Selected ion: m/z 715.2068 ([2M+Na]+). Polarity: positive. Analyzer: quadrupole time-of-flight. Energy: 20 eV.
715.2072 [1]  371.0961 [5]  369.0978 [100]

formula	C18H19ClN2O3
precursor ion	C36H38Cl2N4NaO6+
